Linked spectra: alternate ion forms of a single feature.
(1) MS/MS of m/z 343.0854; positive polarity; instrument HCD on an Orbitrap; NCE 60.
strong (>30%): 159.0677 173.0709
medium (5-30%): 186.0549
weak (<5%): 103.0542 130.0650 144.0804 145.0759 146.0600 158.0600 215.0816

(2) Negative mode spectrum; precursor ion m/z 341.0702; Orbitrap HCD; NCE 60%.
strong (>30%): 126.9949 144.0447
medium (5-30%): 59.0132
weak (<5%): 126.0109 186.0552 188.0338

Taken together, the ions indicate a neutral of 342.0781 from 343.0854 as [M+H]+, 342.0775 from 341.0702 as [M-H]-.
FORMULA: C18H15ClN2O3
FRAGMENTS: from the [M-H]- precursor, 186.0552 C11H8NO2-, 59.0132 C2H3O2-
SMILES: c1ccoc1-c1cncc(CNC(=O)COc2ccc(Cl)cc2)c1
